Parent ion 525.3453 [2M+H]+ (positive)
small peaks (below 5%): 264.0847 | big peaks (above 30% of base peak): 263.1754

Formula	C15H22N2O2
Precursor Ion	C30H45N4O4+
Instrument	Bruker timsTOF Pro 2
Collision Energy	20 eV
Ccs	227.9
